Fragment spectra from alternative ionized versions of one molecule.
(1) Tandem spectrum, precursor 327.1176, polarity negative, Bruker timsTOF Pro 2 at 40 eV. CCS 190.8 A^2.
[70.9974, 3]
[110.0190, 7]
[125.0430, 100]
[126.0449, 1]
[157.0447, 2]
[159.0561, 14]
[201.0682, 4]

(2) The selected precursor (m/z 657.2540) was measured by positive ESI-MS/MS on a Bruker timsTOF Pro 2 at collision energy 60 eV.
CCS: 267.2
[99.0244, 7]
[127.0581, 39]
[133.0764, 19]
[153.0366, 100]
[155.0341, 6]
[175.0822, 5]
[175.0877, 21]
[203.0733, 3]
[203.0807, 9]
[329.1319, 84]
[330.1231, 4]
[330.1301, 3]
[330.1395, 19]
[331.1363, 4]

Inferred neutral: 328.1249 from 327.1176 as [M-H]-; 328.1234 from 657.2540 as [2M+H]+
State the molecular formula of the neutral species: C18H20N2O2S. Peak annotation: from the [M-H]- precursor, 201.0682 C11H9N2O2-, 159.0561 C9H7N2O-, 125.0430 C7H9S-, 110.0190 C6H6S-. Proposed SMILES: CCc1sc(C(=O)Nc2ccc3c(c2)CCN3C(C)=O)cc1C.
